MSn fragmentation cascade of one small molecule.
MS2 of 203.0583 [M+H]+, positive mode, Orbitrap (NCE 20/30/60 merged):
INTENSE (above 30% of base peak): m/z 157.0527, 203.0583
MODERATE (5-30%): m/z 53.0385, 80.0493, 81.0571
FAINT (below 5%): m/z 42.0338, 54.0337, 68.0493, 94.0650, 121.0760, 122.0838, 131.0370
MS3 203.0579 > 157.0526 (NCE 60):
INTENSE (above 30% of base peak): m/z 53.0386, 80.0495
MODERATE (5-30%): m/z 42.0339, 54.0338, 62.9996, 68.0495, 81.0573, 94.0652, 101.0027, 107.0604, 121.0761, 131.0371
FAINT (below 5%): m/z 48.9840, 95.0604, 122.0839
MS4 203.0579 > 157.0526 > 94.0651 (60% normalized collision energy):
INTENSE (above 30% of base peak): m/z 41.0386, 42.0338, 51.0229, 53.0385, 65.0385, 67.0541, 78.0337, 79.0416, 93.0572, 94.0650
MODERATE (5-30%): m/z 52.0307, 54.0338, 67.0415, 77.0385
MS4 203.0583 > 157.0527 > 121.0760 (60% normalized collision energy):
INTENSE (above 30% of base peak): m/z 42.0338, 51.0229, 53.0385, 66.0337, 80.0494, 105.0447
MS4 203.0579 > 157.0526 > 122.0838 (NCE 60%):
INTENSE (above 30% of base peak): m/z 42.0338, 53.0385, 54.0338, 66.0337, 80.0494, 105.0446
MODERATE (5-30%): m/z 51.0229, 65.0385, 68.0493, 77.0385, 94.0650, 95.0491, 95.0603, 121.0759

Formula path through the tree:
C8H12ClN2O2+ -(CH2O2)-> C7H10ClN2+ -(ClH)-> C7H9N2+
C8H12ClN2O2+ -(CH2O2)-> C7H10ClN2+ -(Cl)-> C7H10N2+
1. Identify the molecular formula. C8H11ClN2O2
2. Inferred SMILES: Cc1nn(C(C)C(=O)O)c(C)c1Cl
